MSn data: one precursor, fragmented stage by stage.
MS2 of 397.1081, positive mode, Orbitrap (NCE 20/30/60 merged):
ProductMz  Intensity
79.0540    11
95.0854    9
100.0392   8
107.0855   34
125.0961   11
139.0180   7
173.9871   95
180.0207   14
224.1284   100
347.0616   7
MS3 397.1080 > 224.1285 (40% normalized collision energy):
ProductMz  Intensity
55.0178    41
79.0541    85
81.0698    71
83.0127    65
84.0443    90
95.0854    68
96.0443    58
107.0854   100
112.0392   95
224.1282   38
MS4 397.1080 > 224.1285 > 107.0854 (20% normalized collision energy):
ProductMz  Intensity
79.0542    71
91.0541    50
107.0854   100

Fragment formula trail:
C19H23Cl2N2O3+ -(C7H5Cl2N)-> C12H18NO3+ -(C4H7NO3)-> C8H11+
Adduct: [M+H]+
Formula: C19H22Cl2N2O3
Smiles: C1COCCC1C1CN(C(=O)C2CC(=O)N(c3cc(Cl)cc(Cl)c3)C2)C1
